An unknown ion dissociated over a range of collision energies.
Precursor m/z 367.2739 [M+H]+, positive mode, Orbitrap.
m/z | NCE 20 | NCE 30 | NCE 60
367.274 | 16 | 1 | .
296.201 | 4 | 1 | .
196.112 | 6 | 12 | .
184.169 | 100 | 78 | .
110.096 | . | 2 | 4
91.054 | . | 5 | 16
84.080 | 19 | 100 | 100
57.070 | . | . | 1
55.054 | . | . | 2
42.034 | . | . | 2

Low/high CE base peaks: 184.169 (C11H22NO+) / 84.080 (C5H10N+).
fragments: 196.112 C14H14N+, 184.169 C11H22NO+, 91.054 C7H7+, 84.080 C5H10N+
formula: C24H34N2O
class: Benzene and substituted derivatives / Phenylmethylamines
name: bepridil
smiles: CC(C)COCC(CN(Cc1ccccc1)c1ccccc1)N1CCCC1
